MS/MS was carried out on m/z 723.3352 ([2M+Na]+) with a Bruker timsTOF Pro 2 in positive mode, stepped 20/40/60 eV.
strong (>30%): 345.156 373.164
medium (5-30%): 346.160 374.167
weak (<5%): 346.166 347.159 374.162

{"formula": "C20H22N4O2", "precursor_ion": "C40H44N8NaO4+", "fragments": "373.164 C20H22N4NaO2+"}
